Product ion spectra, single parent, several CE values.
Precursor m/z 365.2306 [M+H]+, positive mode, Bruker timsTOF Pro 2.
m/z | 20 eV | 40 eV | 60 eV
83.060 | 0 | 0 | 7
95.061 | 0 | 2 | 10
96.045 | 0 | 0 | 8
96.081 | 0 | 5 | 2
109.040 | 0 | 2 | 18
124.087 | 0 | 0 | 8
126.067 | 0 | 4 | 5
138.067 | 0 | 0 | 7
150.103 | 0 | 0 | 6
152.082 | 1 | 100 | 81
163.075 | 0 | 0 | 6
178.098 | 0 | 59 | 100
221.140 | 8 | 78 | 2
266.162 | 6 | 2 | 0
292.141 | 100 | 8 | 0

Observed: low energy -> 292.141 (C13H18N5O3+) base peak; high energy -> 178.098 (C9H12N3O+) base peak.
1. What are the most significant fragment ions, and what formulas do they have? 292.141 C13H18N5O3+, 221.140 C11H17N4O+, 178.098 C9H12N3O+, 152.082 C7H10N3O+, 109.040 C5H5N2O+, 95.061 C5H7N2+
2. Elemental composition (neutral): C17H28N6O3
3. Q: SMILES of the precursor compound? COc1ccnc(N2CCN(C(C)C(=O)NC(=O)NC(C)(C)C)CC2)n1
